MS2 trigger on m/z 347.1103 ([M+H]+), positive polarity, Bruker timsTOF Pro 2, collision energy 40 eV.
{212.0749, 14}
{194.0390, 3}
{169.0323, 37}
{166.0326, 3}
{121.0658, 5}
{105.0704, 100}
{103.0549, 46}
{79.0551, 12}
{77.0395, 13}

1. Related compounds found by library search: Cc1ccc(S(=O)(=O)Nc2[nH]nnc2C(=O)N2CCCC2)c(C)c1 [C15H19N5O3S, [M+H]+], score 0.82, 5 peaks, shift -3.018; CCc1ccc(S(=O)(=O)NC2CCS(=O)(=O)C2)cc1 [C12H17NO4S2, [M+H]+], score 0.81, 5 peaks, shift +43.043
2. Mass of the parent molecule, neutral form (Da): 346.1021
3. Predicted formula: C14H22N2O4S2
4. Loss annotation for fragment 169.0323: C6H14N2O2S
5. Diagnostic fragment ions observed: 77.0395 = phenyl
6. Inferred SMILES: CC(NS(=O)(=O)CC1CC1)c1cccc(S(=O)(=O)N(C)C)c1
7. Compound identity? 3-[1-(cyclopropylmethanesulfonamido)ethyl]-N,N-dimethylbenzene-1-sulfonamide
